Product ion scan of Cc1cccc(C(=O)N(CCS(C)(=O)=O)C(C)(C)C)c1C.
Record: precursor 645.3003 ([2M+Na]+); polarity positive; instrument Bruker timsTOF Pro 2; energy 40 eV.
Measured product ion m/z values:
    (133.0659; 5)
    (176.1072; 10)
    (232.1709; 4)
    (278.0832; 7)
    (334.1449; 100)
